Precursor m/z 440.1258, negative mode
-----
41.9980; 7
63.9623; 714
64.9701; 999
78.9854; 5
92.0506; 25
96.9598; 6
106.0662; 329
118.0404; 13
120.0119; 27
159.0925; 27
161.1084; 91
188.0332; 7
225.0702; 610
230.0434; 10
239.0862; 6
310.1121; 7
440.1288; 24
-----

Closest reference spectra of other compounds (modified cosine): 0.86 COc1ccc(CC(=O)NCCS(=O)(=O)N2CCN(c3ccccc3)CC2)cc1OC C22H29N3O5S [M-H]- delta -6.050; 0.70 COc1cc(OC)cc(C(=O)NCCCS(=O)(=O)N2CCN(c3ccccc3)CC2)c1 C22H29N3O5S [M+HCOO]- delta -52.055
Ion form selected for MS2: [M-H]-
Which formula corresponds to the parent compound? C20H22F3N3O3S
Major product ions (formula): 225.0702 C10H13N2O2S-, 64.9701 HO2S-, 63.9623 O2S-
Annotated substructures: amide; aniline nitrogen; sulfonamide; benzene ring; piperazine; trifluoromethyl
Annotation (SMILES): O=C(NCCS(=O)(=O)N1CCN(c2ccccc2)CC1)c1ccccc1C(F)(F)F
Instrument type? Orbitrap ID-X, MSn scans merged into one pseudo-MS2
Which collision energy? merged NCE 20/30/40/60
